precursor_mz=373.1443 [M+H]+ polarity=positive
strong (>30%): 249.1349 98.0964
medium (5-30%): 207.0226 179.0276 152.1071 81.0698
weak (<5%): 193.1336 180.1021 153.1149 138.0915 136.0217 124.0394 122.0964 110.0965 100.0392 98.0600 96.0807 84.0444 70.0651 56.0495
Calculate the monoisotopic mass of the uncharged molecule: 372.1368. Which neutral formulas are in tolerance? C17H20N6O2S (+0.5 ppm), C13H23ClF2N4O4 (-1.5 ppm), C16H30ClFO2S2 (+2.8 ppm), C11H23Cl2FN8O (+3.8 ppm), C12H20F4N6OS (+4.0 ppm); 49 CHNOPSFCl formulas within 5 ppm. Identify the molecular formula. C17H20N6O2S. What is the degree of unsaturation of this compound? 11. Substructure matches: amide; piperidine; thiophene. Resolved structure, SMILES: O=C(CCc1nc(-c2cccs2)no1)N1CCC(Cn2ccnn2)CC1. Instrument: Orbitrap ID-X. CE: NCE 30.
